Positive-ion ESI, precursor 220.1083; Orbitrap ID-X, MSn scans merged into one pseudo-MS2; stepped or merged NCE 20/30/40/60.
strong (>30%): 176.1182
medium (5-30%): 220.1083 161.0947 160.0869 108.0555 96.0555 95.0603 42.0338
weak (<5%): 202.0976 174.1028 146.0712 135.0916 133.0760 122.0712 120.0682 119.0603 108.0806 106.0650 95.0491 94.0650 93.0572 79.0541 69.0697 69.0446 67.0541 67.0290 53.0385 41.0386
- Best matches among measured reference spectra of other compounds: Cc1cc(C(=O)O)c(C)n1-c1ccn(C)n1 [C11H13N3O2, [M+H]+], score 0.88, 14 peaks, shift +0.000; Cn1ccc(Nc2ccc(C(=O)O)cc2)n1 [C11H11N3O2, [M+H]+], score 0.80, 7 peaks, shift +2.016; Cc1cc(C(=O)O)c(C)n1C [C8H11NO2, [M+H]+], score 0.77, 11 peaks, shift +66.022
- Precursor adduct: [M+H]+
- Monoisotopic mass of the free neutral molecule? 219.1008
- Formulas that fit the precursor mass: C11H13N3O2 (+1.1 ppm), C8H14FN3O3 (-4.1 ppm)
- Elemental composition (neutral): C11H13N3O2
- Elemental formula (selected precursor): C11H14N3O2+
- What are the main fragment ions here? 176.1182 C10H14N3+, 161.0947 C9H11N3+, 160.0869 C9H10N3+
- Please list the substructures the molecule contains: carboxylic acid, pyrazole
- Any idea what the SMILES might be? Cc1cc(C(=O)O)c(C)n1-c1cnn(C)c1
